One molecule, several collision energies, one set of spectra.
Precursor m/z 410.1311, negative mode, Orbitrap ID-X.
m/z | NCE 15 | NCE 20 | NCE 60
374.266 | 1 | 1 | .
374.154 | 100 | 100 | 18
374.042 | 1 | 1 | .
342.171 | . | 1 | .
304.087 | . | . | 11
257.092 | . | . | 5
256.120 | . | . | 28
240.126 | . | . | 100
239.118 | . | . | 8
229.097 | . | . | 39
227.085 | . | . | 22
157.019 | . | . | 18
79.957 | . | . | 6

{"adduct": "[M+Cl]-", "fragments": "374.154 C19H24N3O3S-", "formula": "C19H25N3O3S", "smiles": "Cc1cccc(NC(=O)c2[nH]c(C)c(S(=O)(=O)N3CCCC3)c2C)c1C", "name": "N-(2,3-DIMETHYLPHENYL)-3,5-DIMETHYL-4-(PYRROLIDINE-1-SULFONYL)-1H-PYRROLE-2-CARBOXAMIDE"}
